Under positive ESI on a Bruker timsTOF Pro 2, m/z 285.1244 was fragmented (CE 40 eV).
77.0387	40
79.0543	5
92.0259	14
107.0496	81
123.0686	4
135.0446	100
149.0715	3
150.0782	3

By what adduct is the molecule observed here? [M+H]+
Exact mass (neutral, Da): 284.1161
Neutral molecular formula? C16H16N2O3
Note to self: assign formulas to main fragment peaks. 135.0446 C8H7O2+, 107.0496 C7H7O+, 77.0387 C6H5+
Class-specific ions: 135.0446 = methylenedioxybenzyl or methoxybenzoyl, 77.0387 = phenyl
Anyone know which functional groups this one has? amide, methoxy, benzene ring, pyridine
Deduced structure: COc1cccc(C(=O)N2CCOc3ncc(C)cc32)c1
